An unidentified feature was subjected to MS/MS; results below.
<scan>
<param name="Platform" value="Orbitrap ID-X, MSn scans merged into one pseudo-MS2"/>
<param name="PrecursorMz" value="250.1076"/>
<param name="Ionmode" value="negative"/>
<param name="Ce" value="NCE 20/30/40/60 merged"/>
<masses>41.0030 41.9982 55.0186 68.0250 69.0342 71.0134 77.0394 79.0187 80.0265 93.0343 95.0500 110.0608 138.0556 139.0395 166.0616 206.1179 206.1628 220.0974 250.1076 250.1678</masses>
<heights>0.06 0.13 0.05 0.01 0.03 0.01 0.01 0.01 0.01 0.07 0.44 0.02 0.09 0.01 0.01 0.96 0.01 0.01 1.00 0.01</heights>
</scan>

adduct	[M-H]-
formula	C13H17NO4
smiles	Cc1cc(C)c(C(=O)N2CCC(C)(C(=O)O)C2)o1
